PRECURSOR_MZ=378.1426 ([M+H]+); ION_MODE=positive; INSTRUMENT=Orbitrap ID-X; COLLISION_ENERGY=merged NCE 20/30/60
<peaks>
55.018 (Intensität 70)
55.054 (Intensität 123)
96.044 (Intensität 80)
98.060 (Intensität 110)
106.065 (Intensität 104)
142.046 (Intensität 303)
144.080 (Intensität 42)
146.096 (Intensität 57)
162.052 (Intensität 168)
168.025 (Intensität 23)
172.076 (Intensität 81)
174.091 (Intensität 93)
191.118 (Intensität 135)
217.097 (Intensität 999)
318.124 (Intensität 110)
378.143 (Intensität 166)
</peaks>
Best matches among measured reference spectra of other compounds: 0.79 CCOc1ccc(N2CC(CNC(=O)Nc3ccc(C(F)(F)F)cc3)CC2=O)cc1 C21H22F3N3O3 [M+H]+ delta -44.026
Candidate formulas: C19H18F3N3O2 (+0.6 ppm), C12H18F3N9S (-1.3 ppm), C12H29FN3O3PS2 (-5.0 ppm); 54 CHNOPSFCl formulas within 5 ppm
Composition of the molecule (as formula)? C19H18F3N3O2
Best-matching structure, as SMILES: N(C(=O)NCC1CC(=O)N(c2ccccc2)C1)c1ccccc1C(F)(F)F
